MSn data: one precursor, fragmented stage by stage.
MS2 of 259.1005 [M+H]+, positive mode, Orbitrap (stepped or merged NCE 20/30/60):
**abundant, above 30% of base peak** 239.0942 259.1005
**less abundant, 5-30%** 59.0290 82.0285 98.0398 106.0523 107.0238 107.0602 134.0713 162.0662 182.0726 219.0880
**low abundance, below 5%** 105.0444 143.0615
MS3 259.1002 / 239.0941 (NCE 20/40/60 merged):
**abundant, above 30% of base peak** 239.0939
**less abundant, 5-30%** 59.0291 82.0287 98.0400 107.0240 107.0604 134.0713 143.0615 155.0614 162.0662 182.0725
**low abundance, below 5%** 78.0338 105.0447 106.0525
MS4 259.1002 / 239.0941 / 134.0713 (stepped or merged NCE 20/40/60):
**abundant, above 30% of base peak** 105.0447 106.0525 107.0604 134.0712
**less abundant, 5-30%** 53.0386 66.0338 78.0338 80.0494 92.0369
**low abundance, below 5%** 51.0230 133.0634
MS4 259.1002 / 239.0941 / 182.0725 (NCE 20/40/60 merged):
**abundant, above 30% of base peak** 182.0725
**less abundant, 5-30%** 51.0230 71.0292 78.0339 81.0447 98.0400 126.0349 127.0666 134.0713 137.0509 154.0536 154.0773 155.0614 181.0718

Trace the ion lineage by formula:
C10H13F2N4O2+, minus FH gives C10H12FN4O2+, minus C3H4FNO2 gives C7H8N3+
C10H13F2N4O2+, minus FH gives C10H12FN4O2+, minus C2H3NO gives C8H9FN3O+
1. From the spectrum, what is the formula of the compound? C10H12F2N4O2
2. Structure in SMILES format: Cn1c(NCC(C)(F)F)c(C#N)c(=O)n(C)c1=O
